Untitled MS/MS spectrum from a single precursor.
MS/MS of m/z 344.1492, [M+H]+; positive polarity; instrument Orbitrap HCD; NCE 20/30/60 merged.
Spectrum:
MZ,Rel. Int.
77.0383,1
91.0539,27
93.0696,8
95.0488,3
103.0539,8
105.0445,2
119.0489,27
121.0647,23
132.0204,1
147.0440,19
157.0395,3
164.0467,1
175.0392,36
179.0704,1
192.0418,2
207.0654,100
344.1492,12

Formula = C19H21NO5
Name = N-Trans-Sinapoyltyramine
Smiles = COc1cc(C=CC(=O)NCCc2ccc(O)cc2)cc(OC)c1O
